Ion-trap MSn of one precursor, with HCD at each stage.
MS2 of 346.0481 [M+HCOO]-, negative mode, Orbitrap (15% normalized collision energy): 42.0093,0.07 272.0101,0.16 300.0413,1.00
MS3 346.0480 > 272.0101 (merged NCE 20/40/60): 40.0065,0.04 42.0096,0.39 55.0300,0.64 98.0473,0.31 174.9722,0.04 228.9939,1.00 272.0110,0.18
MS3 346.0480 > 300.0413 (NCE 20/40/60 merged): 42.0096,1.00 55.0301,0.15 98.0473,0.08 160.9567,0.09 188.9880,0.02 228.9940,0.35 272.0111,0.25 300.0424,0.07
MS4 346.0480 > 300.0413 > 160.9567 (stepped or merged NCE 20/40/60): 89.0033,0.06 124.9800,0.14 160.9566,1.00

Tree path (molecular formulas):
C12H14Cl2N5O3- -(C3H6O2)-> C9H8Cl2N5O-
C12H14Cl2N5O3- -(CH2O2)-> C11H12Cl2N5O- -(C5H9N5)-> C6H3Cl2O-
{"formula": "C11H13Cl2N5O", "smiles": "c1(CNc2nnnn2C)cc(Cl)cc(Cl)c1OCC"}
